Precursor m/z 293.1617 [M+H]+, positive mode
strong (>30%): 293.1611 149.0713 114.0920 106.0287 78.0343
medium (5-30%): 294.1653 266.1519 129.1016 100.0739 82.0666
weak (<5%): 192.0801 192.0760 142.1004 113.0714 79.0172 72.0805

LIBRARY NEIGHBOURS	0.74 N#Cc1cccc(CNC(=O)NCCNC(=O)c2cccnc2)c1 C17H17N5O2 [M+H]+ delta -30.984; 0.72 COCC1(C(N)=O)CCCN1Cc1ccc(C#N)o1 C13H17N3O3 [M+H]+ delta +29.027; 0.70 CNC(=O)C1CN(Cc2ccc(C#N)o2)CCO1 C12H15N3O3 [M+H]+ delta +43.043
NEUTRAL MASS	292.1535
FORMULA	C14H20N4O3
PRECURSOR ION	C14H21N4O3+
FRAGMENTS	149.0713 C8H9N2O+, 114.0920 C6H12NO+, 106.0287 C6H4NO+
GROUPS	amide; tertiary amine; nitrile; morpholine; furan
SMILES	CN1CCOC(CN(CC(N)=O)Cc2ccc(C#N)o2)C1
NAME	2-{[(5-cyanofuran-2-yl)methyl][(4-methylmorpholin-2-yl)methyl]amino}acetamide
INSTRUMENT	Bruker timsTOF Pro 2
COLLISION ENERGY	20/40/60 eV combined
CCS	161.9
